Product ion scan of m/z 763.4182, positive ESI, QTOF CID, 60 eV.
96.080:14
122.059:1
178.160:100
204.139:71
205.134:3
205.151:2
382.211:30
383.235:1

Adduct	[2M+H]+
Neutral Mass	381.2052
Formula	C22H27N3O3
Smiles	Cc1cc(C(=O)Nc2ccc3c(c2)N(C)C(=O)CO3)c(C)n1C1CCCCC1
Name	1-cyclohexyl-2,5-dimethyl-N-(4-methyl-3-oxo-3,4-dihydro-2H-1,4-benzoxazin-6-yl)-1H-pyrrole-3-carboxamide
